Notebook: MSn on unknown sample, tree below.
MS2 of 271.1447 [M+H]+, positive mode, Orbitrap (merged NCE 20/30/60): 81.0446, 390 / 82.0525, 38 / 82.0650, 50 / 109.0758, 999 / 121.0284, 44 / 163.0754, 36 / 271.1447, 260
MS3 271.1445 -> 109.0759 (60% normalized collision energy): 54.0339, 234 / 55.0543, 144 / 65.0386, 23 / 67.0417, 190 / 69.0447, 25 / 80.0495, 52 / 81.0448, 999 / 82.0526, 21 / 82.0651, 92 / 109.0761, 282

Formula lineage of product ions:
C16H19N2O2+ -(C10H10O2)-> C6H9N2+
{"formula": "C16H18N2O2", "class": "Carbonyl compounds", "smiles": "O=C(c1ccc(OCCCc2cnc[nH]2)cc1)C1CC1", "name": "ciproxifan"}
